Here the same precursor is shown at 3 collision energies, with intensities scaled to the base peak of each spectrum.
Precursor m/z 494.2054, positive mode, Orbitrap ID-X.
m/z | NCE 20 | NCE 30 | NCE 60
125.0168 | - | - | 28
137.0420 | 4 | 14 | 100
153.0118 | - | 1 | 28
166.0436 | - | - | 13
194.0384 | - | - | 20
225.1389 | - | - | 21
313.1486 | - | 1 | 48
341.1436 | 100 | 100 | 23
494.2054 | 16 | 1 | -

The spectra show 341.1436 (C18H21N4OS+) as the strongest signal at low energy, with 137.0420 (C8H9S+) taking its place at high energy.
What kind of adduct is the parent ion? [M+H]+
Annotate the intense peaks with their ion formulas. 341.1436 C18H21N4OS+, 313.1486 C17H21N4S+, 194.0384 C8H8N3OS+, 166.0436 C7H8N3S+, 153.0118 C6H5N2OS+, 137.0420 C8H9S+, 125.0168 C5H5N2S+
Suggest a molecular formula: C26H31N5OS2
Candidate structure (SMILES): CSc1ccc(CNC(=O)CSc2nccc(N3CCN(c4cc(C)ccc4C)CC3)n2)cc1
